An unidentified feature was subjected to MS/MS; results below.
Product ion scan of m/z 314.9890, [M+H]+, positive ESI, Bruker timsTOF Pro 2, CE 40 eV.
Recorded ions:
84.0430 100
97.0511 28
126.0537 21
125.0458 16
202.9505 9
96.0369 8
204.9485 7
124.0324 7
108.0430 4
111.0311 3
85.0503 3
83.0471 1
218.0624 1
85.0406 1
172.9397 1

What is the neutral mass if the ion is [M+H]+? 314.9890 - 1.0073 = 313.9817 Da.
Elemental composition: C10H8BrFN4O2, +0.8 ppm, RDBE 8.
Assign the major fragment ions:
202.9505 C7H5BrFO+, loss of C3H4N4O
125.0458 C4H5N4O+, loss of C6H4BrFO
97.0511 C3H5N4+, loss of C7H4BrFO2
96.0369 C6H5F+, loss of C4H4BrN4O2
85.0503 C2H5N4+, loss of C8H4BrFO2
Result: 2-(4-bromo-2-fluorophenoxy)-N-(4H-1,2,4-triazol-3-yl)acetamide | C10H8BrFN4O2 | O=C(COc1ccc(Br)cc1F)Nc1nnc[nH]1
